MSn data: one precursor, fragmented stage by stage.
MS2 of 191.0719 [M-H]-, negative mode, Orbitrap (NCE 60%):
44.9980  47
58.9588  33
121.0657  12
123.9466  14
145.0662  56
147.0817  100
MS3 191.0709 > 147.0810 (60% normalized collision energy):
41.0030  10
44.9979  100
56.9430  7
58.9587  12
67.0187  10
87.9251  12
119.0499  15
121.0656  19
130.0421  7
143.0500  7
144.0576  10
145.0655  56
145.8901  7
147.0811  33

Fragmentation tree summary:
C11H11O3- -(CO2)-> C10H11O-
What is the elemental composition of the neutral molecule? C11H12O3
Best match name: 5,6-dimethyl-2,3-dihydro-1-benzofuran-3-carboxylic acid
Structural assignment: c1(C)cc2c(cc1C)OCC2C(=O)O
